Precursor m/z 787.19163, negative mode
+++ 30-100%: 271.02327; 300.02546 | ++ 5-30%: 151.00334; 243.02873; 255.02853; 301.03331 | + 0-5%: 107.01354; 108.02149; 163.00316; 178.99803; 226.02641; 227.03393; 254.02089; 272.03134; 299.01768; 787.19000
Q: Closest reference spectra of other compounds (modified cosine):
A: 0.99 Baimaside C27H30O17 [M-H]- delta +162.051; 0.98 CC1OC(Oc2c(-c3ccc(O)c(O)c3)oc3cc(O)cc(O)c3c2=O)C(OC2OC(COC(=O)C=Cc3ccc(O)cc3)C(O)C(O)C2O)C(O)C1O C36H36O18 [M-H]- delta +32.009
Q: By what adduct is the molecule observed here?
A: [M-H]-
Q: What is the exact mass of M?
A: 788.2011
Q: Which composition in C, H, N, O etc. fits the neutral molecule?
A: C33H40O22
Q: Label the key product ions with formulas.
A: 301.03331 C15H9O7-; 300.02546 C15H8O7-; 299.01768 C15H7O7-; 271.02327 C14H7O6-; 255.02853 C14H7O5-; 151.00334 C7H3O4-
Q: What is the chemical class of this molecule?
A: Flavonoids / Flavonoid glycosides
Q: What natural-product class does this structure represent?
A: Shikimates and Phenylpropanoids; Flavonoids; Flavonols
Q: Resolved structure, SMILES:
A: O=c1c(OC2OC(CO)C(O)C(O)C2OC2OC(CO)C(O)C(O)C2OC2OC(CO)C(O)C(O)C2O)c(-c2ccc(O)c(O)c2)oc2cc(O)cc(O)c12
Q: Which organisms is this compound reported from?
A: Pisum sativum
Q: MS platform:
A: Orbitrap ID-X
Q: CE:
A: NCE 20/30/45/60 merged
